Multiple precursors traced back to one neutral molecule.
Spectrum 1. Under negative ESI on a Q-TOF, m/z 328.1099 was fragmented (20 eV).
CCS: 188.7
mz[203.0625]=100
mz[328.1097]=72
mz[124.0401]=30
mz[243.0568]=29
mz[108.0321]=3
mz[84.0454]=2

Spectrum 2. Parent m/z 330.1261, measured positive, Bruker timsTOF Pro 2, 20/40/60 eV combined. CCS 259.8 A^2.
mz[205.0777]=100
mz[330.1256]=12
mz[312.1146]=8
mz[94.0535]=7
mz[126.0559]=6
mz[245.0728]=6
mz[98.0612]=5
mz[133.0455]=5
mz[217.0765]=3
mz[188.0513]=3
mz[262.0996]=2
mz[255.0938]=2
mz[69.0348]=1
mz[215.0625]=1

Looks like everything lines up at 329.1172 from 328.1099 as [M-H]-, 329.1188 from 330.1261 as [M+H]+ neutral.
Question: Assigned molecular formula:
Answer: C17H16FN3O3
Question: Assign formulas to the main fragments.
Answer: from the [M+H]+ precursor, 312.1146 C17H15FN3O2+; 245.0728 C13H10FN2O2+; 205.0777 C11H10FN2O+; 98.0612 C5H8NO+
Question: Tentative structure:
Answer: C1CC1C(=O)NCC(=O)Nc1ccc(Oc2ccc(F)cc2)cn1
Question: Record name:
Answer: 2-(cyclopropylformamido)-N-[5-(4-fluorophenoxy)pyridin-2-yl]acetamide
